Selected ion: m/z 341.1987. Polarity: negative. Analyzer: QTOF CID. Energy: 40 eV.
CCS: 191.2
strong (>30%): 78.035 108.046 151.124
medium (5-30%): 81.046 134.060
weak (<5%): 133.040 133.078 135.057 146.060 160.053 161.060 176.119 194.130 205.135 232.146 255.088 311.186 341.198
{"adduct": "[M-H]-", "neutral_mass": "342.2056", "precursor_ion": "C19H25N4O2-", "fragments": "232.146 C13H18N3O-, 205.135 C12H17N2O-, 151.124 C9H15N2-, 135.057 C7H7N2O-, 134.060 C8H8NO-, 108.046 C6H6NO-, 81.046 C4H5N2-, 78.035 C5H4N-", "formula": "C19H26N4O2", "rdbe": "9", "groups": "amide, pyridine, pyrazole", "smiles": "CCC(CC)n1ncc(C(=O)NC2CCOC2c2ccncc2)c1C"}
